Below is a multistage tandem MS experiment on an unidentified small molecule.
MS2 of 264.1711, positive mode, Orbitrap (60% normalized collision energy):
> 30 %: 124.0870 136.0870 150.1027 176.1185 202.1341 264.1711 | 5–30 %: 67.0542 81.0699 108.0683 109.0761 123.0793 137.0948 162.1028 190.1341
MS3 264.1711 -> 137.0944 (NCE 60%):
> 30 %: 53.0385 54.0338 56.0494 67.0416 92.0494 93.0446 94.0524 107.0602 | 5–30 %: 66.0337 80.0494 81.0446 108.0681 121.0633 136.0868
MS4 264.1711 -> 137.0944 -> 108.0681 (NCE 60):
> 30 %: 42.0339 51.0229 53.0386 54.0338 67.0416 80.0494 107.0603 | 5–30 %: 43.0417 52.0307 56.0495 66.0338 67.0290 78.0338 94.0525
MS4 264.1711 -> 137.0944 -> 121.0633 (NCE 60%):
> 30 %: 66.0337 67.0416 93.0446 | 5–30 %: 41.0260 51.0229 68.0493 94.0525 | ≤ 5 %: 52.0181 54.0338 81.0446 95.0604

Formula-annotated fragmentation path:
C14H22N3O2+ -(C7H11O2)-> C7H11N3+ -(CH3N)-> C6H8N2+
C14H22N3O2+ -(C7H11O2)-> C7H11N3+ -(CH4)-> C6H7N3+
{"adduct": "[M+H]+", "formula": "C14H21N3O2", "smiles": "CCc1cc(N2CCCC(CCC(=O)O)C2)ncn1"}
